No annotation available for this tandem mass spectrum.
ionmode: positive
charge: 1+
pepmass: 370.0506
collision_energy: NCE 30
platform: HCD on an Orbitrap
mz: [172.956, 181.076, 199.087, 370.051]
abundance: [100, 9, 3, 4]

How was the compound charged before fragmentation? [M+H]+
State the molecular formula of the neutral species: C19H13Cl2N3O
Contained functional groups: amide, benzene ring, pyridine, aryl chloride
Top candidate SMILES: O=C(NN=C(c1ccccc1)c1cccnc1)c1ccc(Cl)cc1Cl
